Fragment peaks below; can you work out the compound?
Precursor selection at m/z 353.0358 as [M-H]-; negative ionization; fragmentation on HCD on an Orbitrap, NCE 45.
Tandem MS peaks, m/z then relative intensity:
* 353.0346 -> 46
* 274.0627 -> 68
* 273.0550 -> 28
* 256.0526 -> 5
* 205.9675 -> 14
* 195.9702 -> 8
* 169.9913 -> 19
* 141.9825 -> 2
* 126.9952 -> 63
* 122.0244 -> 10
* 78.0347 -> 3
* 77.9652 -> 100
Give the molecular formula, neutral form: C15H15ClN2O4S. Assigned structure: N(C(=O)c1cc(S(N)(=O)=O)c(Cl)cc1O)c1c(C)cccc1C. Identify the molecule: Xipamide.
